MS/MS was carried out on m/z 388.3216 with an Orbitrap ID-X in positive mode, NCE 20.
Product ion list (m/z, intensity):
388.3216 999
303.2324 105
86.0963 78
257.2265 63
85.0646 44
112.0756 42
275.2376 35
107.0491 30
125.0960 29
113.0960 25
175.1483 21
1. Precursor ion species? [M+H-H2O]+
2. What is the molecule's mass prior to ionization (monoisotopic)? 405.3243
3. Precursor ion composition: C25H42NO2+
4. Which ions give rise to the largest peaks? 303.2324 C20H31O2+; 275.2376 C19H31O+; 257.2265 C19H29+; 112.0756 C6H10NO+; 107.0491 C7H7O+; 86.0963 C5H12N+; 85.0646 C5H9O+
5. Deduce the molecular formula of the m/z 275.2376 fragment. C19H31O+
6. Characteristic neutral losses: C5H11N (piperidine) to 303.2324
7. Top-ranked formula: C25H43NO3
8. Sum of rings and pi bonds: 5
9. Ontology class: Organoheterocyclic compounds > Piperidines > N-acylpiperidines
10. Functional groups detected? amide, piperidine, long alkyl chain
11. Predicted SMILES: CCCCCC=CC(CCCCCCCC=CC=CC(=O)N1CCCCC1)OO
